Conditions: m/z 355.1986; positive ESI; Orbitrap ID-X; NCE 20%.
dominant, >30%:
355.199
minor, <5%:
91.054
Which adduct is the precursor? [M+Na]+. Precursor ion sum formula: C19H28N2NaO3+. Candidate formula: C19H28N2O3. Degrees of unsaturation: 7. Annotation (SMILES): CC(C)C(NC(=O)OCc1ccccc1)C(=O)NC1CCCCC1. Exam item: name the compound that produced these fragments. benzyl 1-[(cyclohexylamino)carbonyl]-2-methylpropylcarbamate.
